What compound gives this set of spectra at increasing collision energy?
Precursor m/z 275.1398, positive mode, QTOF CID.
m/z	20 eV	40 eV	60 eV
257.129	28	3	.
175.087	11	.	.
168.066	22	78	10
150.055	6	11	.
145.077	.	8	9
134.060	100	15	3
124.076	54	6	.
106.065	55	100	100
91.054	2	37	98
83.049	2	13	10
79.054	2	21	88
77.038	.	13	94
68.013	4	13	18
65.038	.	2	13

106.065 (C7H8N+) becomes the base peak at high energy, while 134.060 (C8H8NO+) holds that role at low energy.
- Which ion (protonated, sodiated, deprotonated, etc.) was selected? [M+H]+
- Exercise: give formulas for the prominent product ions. 257.129 C15H17N2O2+, 175.087 C10H11N2O+, 168.066 C8H10NO3+, 150.055 C8H8NO2+, 134.060 C8H8NO+, 124.076 C7H10NO+, 106.065 C7H8N+, 91.054 C7H7+
- Candidate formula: C15H18N2O3
- Proposed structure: Cc1ccc(NC(=O)c2cc(CCC(C)O)on2)cc1
